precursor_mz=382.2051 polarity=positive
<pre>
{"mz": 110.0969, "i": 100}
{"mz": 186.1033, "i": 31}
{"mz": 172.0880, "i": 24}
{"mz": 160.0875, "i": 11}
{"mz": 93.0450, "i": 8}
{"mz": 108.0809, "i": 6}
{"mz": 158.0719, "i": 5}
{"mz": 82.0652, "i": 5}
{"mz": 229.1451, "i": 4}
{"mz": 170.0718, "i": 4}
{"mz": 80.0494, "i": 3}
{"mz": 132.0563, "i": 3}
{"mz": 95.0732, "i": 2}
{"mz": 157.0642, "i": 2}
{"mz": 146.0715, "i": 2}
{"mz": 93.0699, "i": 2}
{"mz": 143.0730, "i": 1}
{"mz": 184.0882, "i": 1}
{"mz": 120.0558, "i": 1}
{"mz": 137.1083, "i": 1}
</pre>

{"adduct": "[M+H]+", "candidate_formulas": "C15H26F3N5O3 (-2.5 ppm), C21H24FN5O (+3.5 ppm), C16H27N7O2S (+8.2 ppm); 49 CHNOPSFCl formulas within 10 ppm", "formula": "C21H24FN5O", "groups": "amide; tertiary amine; benzene ring; pyridine; piperidine; aryl fluoride", "name": "N-(2-fluoro-4-methylphenyl)-2-(4-{[1,2,4]triazolo[4,3-a]pyridin-3-yl}piperidin-1-yl)propanamide", "smiles": "Cc1ccc(NC(=O)C(C)N2CCC(c3nnc4ccccn34)CC2)c(F)c1", "instrument": "Bruker timsTOF Pro 2", "collision_energy": "60 eV", "ccs": "194.9"}
